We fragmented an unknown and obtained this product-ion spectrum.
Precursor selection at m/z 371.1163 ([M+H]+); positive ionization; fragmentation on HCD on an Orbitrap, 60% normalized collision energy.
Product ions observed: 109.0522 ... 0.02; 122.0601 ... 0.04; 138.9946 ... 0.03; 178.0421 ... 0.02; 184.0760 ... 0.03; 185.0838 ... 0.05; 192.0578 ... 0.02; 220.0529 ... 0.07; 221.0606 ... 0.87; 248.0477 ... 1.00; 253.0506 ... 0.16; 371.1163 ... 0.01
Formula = C20H19ClN2O3
Smiles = c1(C(=O)Nc2ccc(OC)cc2)ccc(NC2=C(C)C(=O)CC2)c(Cl)c1
